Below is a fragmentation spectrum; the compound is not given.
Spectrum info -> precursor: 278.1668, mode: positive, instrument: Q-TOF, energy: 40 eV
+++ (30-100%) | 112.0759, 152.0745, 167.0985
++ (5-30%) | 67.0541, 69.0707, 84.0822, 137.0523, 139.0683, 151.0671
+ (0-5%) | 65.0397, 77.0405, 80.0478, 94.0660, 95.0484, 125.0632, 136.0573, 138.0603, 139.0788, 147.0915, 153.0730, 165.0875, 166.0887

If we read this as [M+H]+, the neutral should be 278.1668 - 1.0073 = 277.1595 Da.
Filtering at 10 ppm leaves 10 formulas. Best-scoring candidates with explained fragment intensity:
C15H20FN3O +1.7 ppm, 99%
C8H17F2N9 +7.3 ppm, 86%
C10H23N5O2S +8.2 ppm, 98%
Fragment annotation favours C15H20FN3O, with a +1.7 ppm error and RDBE of 7.
Diagnostic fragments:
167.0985 C9H12FN2+, loss of C6H9NO
152.0745 C8H9FN2+, loss of C7H12NO
151.0671 C8H8FN2+, loss of C7H13NO
139.0683 C7H8FN2+, loss of C8H13NO
137.0523 C7H6FN2+, loss of C8H15NO
112.0759 C6H10NO+, loss of C9H11FN2
84.0822 C5H10N+, loss of C10H11FN2O
69.0707 C5H9+, loss of C10H12FN3O
67.0541 C5H7+, loss of C10H14FN3O
Cleavage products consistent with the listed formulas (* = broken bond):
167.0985 *N1CCN(C)c2cc(F)ccc21
152.0745 *N1CCN(*)c2cc(F)ccc21
151.0671 *N1CCN(*)c2cc(F)ccc21
112.0759 *C(=O)C1CCC(N)C1
Identified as CN1CCN(C(=O)C2CCC(N)C2)c2ccc(F)cc21 (molecular formula C15H20FN3O).
